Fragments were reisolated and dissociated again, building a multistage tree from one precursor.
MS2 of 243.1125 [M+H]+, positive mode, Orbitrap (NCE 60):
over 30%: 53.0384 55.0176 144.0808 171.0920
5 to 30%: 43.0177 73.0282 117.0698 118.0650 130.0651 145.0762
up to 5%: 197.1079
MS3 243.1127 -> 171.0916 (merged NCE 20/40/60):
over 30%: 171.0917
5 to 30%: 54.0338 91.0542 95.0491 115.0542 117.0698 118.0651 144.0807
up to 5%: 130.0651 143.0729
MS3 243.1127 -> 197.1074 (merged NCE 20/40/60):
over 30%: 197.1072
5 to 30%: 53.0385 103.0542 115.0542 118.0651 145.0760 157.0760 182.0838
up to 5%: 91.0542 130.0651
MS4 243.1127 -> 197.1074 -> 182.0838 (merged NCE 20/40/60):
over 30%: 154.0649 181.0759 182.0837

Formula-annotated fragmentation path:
C14H15N2O2+ -(C3H4O2)-> C11H11N2+
C14H15N2O2+ -(CH2O2)-> C13H13N2+ -(CH3)-> C12H10N2+
Formula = C14H14N2O2
Name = 2-(4-phenyl-1H-pyrazol-1-yl)cyclobutane-1-carboxylic acid
Smiles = c1ccccc1-c1cnn(C2CCC2C(=O)O)c1
